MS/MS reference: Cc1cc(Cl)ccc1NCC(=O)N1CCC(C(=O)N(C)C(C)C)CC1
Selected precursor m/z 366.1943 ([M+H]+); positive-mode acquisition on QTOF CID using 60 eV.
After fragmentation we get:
BIG PEAKS (>30%): m/z 154.042 [C8H9ClN+]
MID-SIZE PEAKS (5-30%): m/z 84.081 [C5H10N+],89.039 [C7H5+],91.054 [C7H7+],112.076 [C6H10NO+],118.065 [C8H8N+],119.073 [C8H9N+],125.015 [C7H6Cl+],126.023 [C7H7Cl+]
SMALL PEAKS (<5%): m/z 74.097 [C4H12N+],94.065 [C6H8N+],99.000,117.057 [C8H7N+],127.031 [C7H8Cl+]
Ion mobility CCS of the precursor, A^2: 187.7
